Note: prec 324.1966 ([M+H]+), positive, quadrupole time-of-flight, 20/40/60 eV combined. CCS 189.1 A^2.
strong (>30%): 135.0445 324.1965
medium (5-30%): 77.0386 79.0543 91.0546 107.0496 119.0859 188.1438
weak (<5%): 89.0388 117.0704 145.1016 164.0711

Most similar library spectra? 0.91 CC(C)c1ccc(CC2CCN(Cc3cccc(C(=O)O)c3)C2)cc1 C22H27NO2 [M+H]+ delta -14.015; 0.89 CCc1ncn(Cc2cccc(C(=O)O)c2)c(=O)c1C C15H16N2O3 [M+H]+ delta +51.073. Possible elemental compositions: C16H28F3NS (-0.4 ppm), C18H26FNO3 (-1.1 ppm), C21H25NO2 (+2.5 ppm), C18H29NO2S (-8.0 ppm); 21 CHNOPSFCl formulas within 10 ppm. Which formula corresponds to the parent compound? C21H25NO2. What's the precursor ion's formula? C21H26NO2+. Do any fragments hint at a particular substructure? 91.0546 = benzyl/tropylium; 77.0386 = phenyl. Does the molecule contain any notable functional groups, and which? carboxylic acid; tertiary amine; benzene ring; piperidine. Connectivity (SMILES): CCc1ccc(C2CCCN(Cc3cccc(C(=O)O)c3)C2)cc1.
